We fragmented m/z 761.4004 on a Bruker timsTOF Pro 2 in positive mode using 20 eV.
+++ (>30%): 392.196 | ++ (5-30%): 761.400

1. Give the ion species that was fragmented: [2M+Na]+
2. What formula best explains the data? C21H27N3O3
3. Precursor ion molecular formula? C42H54N6NaO6+
4. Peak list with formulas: 392.196 C21H27N3NaO3+
5. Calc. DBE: 10
